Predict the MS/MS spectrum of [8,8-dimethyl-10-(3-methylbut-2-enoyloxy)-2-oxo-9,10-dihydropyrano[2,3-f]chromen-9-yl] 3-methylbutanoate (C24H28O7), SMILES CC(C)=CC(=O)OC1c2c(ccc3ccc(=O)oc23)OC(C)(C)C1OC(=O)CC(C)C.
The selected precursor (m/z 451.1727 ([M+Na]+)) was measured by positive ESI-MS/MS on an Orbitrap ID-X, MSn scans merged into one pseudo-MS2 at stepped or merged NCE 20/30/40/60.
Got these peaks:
LARGE [above 30% of base peak]: 451.1730 [C24H28NaO7+],245.0812 [C14H13O4+],227.0707 [C14H11O3+],175.0393 [C10H7O3+]
MEDIUM [5-30%]: 351.1206 [C19H20NaO5+],289.0709 [C15H13O6+],217.0865 [C13H13O3+],153.0184,147.0441 [C9H7O2+],128.0621,91.0542 [C7H7+],57.0698 [C4H9+]
